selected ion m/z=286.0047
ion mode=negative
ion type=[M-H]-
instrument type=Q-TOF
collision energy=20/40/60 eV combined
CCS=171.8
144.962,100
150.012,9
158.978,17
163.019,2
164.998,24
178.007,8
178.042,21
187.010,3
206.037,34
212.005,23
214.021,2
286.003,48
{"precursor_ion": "C12H10Cl2NO3-", "fragments": "212.005 C10H8Cl2N-, 206.037 C11H9ClNO-, 178.042 C10H9ClN-, 164.998 C8H4ClNO-, 144.962 C6H3Cl2-", "formula": "C12H11Cl2NO3", "rdbe": "7", "smiles": "O=C(O)CN(C(=O)c1cc(Cl)ccc1Cl)C1CC1"}
